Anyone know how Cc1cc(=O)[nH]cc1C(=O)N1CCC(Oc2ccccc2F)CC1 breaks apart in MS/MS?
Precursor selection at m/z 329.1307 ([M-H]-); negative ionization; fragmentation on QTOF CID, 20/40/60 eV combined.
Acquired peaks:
ABUNDANT (> 30 %): 111.0254 [C6H4FO-] 217.0986 [C12H13N2O2-] 329.1313 [C18H18FN2O3-]
LESS ABUNDANT (5–30 %): 163.0515 [C8H7N2O2-]
LOW ABUNDANCE (≤ 5 %): 91.0193 [C6H3O-] 107.0382 [C6H5NO-] 175.0513 [C9H7N2O2-]
CCS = 187.7
